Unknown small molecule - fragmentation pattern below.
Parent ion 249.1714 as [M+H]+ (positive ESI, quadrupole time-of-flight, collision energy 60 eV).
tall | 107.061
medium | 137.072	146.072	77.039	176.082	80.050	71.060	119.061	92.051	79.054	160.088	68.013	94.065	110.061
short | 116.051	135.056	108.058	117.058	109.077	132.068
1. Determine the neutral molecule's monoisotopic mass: 248.1637
2. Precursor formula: C13H21N4O+
3. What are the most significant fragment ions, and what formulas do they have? 146.072 C8H8N3+, 137.072 C7H9N2O+, 107.061 C6H7N2+
4. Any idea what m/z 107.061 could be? C6H7N2+
5. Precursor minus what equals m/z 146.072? C5H13NO
6. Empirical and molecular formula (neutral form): C13H20N4O
7. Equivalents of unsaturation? 6
8. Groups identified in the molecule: primary amine, tertiary amine, pyrrolidine, pyrazole
9. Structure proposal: NC12CCC1CN(Cc1n[nH]c3c1COCC3)C2
10. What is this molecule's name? rac-(1R,5S)-3-({1H,4H,6H,7H-pyrano[4,3-c]pyrazol-3-yl}methyl)-3-azabicyclo[3.2.0]heptan-1-amine
